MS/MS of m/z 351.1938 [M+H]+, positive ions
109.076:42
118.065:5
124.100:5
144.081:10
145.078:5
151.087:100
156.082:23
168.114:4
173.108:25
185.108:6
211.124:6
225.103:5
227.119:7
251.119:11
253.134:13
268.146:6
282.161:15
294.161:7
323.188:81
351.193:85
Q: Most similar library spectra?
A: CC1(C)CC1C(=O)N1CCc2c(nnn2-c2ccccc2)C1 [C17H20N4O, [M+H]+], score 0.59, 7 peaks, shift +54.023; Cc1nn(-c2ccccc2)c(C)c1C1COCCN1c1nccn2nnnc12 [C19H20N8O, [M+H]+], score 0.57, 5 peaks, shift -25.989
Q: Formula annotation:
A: C19H22N6O
Q: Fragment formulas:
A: 168.114 C8H14N3O+, 151.087 C8H11N2O+, 124.100 C7H12N2+, 109.076 C6H9N2+
Q: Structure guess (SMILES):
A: Cc1nn(C)cc1CCC(=O)N1CC(n2cc(-c3ccccc3)nn2)C1
Q: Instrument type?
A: Bruker timsTOF Pro 2
Q: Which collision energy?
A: 20 eV
Q: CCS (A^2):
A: 179.6
